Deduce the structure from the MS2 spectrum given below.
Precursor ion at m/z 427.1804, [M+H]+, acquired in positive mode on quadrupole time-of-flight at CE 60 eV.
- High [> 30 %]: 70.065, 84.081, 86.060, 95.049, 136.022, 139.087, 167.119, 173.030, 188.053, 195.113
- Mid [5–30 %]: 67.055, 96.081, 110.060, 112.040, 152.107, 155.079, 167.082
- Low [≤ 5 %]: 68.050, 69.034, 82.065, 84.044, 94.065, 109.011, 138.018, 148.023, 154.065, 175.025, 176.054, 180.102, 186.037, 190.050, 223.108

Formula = C22H26N4O3S
Smiles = O=C1NC2(CCCC2)C(=O)N1CCCC(=O)N1CCCC1c1nc2ccccc2s1
Name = 3-{4-[2-(1,3-benzothiazol-2-yl)pyrrolidin-1-yl]-4-oxobutyl}-1,3-diazaspiro[4.4]nonane-2,4-dione
